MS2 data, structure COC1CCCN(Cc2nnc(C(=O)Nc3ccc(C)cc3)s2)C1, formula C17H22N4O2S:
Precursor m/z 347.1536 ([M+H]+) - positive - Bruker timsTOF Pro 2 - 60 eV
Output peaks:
strong (>30%): 128.108 96.082
medium (5-30%): 85.066 98.097 90.047 100.077 118.042
weak (<5%): 84.082 89.040 99.081
Collision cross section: 193.3
